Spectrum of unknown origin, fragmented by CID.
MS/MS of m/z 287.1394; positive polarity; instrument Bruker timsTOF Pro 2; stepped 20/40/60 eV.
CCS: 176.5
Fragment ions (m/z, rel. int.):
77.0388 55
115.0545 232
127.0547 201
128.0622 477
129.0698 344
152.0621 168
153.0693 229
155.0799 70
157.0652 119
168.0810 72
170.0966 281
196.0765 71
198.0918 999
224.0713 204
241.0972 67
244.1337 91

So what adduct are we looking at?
[M+H]+
Deduce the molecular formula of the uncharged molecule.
C16H18N2O3
Propose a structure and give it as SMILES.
CC1=C(C(=O)OCC)C(C=Cc2ccccc2)NC(=O)N1
